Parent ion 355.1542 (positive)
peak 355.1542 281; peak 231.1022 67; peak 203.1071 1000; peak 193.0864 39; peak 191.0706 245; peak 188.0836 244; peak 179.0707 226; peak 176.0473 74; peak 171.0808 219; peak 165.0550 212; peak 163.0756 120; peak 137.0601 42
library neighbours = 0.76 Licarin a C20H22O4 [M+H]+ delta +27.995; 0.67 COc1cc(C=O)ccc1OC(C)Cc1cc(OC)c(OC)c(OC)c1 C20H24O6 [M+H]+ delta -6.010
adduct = [M+H]+
formula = C21H22O5
class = Phenylpropanoids and polyketides > 2-arylbenzofuran flavonoids
groups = methoxy, benzene ring
smiles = O1COc2c(OC)cc(C3Oc4c(OC)cc(C=CC)cc4C3C)cc21
instrument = Orbitrap ID-X
collision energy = NCE 20%
